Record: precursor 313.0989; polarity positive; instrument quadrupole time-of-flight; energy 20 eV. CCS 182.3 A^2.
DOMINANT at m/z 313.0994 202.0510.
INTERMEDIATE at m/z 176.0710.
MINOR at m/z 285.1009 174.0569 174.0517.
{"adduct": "[M+H-CH3OH]+", "formula": "C18H17FN2O4", "smiles": "c1(C(=O)Nc2cccc(F)c2)cccc(NC(=O)CCC(=O)OC)c1"}
